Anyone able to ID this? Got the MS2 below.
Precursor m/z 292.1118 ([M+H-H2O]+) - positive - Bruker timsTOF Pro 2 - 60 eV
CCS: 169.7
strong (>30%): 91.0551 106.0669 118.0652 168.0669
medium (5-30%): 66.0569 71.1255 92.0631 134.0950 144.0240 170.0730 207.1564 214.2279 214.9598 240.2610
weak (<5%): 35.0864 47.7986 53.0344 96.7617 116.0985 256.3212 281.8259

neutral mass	309.1147
diagnostic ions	91.0551 = benzyl/tropylium
formula	C14H19N3O3S
rdbe	7
smiles	Cc1ccc(CO)cc1NS(=O)(=O)c1cnn(C(C)C)c1
